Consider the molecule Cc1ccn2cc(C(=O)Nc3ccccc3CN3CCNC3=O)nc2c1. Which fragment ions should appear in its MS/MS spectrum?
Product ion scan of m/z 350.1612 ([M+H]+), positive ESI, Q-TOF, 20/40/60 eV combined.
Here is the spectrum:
major [>30%] at m/z 264.1143 [C16H14N3O+] 350.1620 [C19H20N5O2+] 159.0561 [C9H7N2O+].
moderate [5-30%] at m/z 132.0461 [C8H6NO+] 145.0769 [C9H9N2+] 131.0613 [C8H7N2+] 104.0505 [C7H6N+].
minor [<5%] at m/z 332.1518 [C19H18N5O+] 252.1139 [C15H14N3O+] 119.0613 [C7H7N2+] 77.0400 [C6H5+] 133.0584 236.1191 [C15H14N3+].
Collision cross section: 182.7
